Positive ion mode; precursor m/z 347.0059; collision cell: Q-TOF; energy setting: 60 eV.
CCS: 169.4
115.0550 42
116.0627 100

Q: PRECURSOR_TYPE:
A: [M+H]+
Q: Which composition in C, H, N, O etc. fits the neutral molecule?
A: C12H15BrN2O3S
Q: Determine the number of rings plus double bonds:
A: 6
Q: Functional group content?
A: amide; sulfonamide; benzene ring; aryl bromide
Q: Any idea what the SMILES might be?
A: NS(=O)(=O)CCNC(=O)C1(c2ccc(Br)cc2)CC1
